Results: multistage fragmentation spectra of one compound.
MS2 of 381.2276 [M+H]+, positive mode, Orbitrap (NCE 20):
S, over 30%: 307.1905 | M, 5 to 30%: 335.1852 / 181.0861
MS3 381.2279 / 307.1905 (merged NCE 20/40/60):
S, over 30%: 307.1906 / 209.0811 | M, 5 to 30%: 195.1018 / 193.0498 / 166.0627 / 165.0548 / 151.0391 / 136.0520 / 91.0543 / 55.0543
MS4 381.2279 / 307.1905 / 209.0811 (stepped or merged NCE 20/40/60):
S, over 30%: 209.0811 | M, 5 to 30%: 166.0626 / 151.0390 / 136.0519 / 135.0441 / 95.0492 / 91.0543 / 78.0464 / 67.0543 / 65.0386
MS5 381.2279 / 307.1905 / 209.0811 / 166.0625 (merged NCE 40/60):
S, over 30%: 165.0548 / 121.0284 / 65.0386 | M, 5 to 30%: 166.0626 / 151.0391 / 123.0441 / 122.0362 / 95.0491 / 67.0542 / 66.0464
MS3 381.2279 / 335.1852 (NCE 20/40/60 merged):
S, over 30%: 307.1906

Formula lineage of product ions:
C21H33O6+, minus C3H6O2 gives C18H27O4+, minus C7H14 gives C11H13O4+, minus C2H3O gives C9H10O3+
C21H33O6+, minus C2H6O gives C19H27O5+
Which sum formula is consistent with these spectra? C21H32O6. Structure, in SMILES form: CCCCCCCC(=O)c1cc(OC)c(OC)c(OC)c1CC(=O)OCC.
